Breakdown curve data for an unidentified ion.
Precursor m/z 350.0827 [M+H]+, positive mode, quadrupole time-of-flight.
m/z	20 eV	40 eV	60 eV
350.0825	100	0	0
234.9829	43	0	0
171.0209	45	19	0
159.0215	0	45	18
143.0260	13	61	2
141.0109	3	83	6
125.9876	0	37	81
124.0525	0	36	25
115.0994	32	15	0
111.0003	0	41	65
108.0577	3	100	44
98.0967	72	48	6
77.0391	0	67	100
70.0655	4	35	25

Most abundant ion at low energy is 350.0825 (C14H21ClNO5S+); at high energy it is 77.0391 (C6H5+).
Annotate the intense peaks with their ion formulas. 234.9829 C8H8ClO4S+, 171.0209 C8H8ClO2+, 159.0215 C7H8ClO2+, 143.0260 C7H8ClO+, 141.0109 C7H6ClO+, 115.0994 C6H13NO+, 111.0003 C6H4Cl+, 98.0967 C6H12N+. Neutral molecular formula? C14H20ClNO5S. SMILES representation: COc1cc(S(=O)(=O)N2CC(C)OC(C)C2)c(OC)cc1Cl.
